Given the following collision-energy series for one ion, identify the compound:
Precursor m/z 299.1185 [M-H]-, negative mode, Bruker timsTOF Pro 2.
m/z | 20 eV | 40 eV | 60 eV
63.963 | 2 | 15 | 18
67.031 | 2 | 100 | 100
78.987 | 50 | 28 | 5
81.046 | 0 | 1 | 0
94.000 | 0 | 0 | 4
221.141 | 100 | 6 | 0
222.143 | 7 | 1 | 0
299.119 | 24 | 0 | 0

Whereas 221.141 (C11H17N4O-) is the most intense fragment under gentle conditions, 67.031 (C3H3N2-) prevails under harsh ones.
1. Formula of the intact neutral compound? C12H20N4O3S
2. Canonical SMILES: CC(Cn1cccn1)NC(=O)C1CCCN1S(C)(=O)=O
